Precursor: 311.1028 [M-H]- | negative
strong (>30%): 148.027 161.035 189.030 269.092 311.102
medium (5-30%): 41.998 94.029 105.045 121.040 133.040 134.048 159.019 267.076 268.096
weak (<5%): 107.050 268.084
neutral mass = 312.1110
candidate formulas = C12H17ClN6O2 (-0.2 ppm), C13H20F3O3P (-0.4 ppm), C12H25ClN2OS2 (+1.3 ppm), C17H19ClF2O (+2.7 ppm), C17H16N2O4 (-3.0 ppm); 27 CHNOPSFCl formulas within 5 ppm
formula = C17H16N2O4
fragments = 269.092 C15H13N2O3-; 189.030 C9H5N2O3-; 148.027 C7H4N2O2-
diagnostic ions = 41.998 = cyanate
smiles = COc1c(C)cccc1C(=O)Nc1ccc2c(c1)NC(=O)CO2
name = 2-methoxy-3-methyl-N-(3-oxo-3,4-dihydro-2H-1,4-benzoxazin-6-yl)benzamide
instrument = Orbitrap ID-X, MSn scans merged into one pseudo-MS2
collision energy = NCE 20/30/40/60 merged
